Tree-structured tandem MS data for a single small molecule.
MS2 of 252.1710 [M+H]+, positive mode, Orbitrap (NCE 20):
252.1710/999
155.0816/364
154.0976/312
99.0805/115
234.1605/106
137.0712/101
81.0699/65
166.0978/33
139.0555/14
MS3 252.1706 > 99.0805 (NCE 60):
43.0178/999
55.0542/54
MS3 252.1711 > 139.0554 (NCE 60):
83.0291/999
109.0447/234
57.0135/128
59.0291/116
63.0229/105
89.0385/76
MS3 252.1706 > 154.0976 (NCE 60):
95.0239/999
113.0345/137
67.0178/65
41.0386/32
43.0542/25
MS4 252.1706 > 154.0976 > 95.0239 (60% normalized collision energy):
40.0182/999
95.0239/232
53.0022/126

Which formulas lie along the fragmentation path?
C13H22N3O2+ -(C7H11N3O)-> C6H11O+
C13H22N3O2+ -(C6H10O)-> C7H12N3O+ -(C3H9N)-> C4H3N2O+
Question: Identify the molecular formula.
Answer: C13H21N3O2
Question: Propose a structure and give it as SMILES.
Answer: CC(C)n1ccc(C(=O)NCC2CCCCO2)n1
